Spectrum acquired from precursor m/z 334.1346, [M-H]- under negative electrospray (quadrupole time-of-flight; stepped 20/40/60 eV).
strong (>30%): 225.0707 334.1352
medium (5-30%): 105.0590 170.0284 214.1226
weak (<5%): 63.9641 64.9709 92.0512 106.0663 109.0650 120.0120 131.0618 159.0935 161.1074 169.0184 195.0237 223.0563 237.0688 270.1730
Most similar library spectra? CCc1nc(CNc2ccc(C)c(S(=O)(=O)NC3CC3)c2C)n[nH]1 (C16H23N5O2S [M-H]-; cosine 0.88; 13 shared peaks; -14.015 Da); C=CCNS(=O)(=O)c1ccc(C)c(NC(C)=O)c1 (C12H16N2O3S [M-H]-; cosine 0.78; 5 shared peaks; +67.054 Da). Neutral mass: 335.1416. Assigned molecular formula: C15H21N5O2S. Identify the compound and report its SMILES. CCc1nc(CNc2cccc(S(=O)(=O)NC3CC3)c2C)n[nH]1.
